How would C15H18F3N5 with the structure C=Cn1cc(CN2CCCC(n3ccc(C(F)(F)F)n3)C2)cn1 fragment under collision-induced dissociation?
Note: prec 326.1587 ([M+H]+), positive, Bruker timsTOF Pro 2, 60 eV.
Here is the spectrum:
# peak_mz | I | annotation
78.0343 | 0.04 | C5H4N+
80.0503 | 0.13 | C5H6N+
81.0456 | 0.31 | C4H5N2+
92.0369 | 0.03 | 
105.0456 | 0.03 | C6H5N2+
106.0529 | 0.03 | 
107.0610 | 1.00 | C6H7N2+
